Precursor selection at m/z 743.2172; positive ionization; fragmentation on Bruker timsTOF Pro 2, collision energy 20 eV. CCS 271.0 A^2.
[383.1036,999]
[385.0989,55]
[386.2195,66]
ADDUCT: [2M+Na]+
FORMULA: C18H20N2O4S
